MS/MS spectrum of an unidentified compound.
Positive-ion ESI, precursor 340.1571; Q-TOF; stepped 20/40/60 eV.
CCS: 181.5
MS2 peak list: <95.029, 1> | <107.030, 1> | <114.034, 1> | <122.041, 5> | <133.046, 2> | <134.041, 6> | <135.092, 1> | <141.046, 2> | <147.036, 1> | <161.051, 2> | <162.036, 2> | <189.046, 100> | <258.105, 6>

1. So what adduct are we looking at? [M+H]+
2. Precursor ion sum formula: C18H19FN5O+
3. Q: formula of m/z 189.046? C10H6FN2O+
4. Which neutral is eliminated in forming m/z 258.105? C4H6N2
5. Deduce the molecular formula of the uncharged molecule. C18H18FN5O
6. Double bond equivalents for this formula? 12
7. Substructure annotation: amide, benzene ring, pyrrolidine, pyrazole, aryl fluoride
8. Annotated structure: c1(F)ccccc1-n1cc(C(=O)N2CCCC2c2cnn(C)c2)cn1
